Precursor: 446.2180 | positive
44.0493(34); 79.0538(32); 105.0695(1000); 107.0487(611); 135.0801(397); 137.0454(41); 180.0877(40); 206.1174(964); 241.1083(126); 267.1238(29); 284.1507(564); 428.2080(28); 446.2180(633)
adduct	[M+H]+
candidate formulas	C25H27N5O3 (-1.5 ppm), C19H41Cl2N3S2 (-2.6 ppm), C13H30F2N9O4P (-4.3 ppm); 63 CHNOPSFCl formulas within 5 ppm
formula	C25H27N5O3
precursor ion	C25H28N5O3+
fragments	206.1174 C12H16NO2+; 107.0487 C7H7O+; 105.0695 C8H9+
groups	amide; benzene ring; pyrazole; pyrimidine
smiles	c1(Cn2cnc3c(cnn3CCNC(=O)Cc3ccc(OCC)cc3)c2=O)ccccc1C
instrument	Orbitrap ID-X
collision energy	NCE 20/30/60 merged
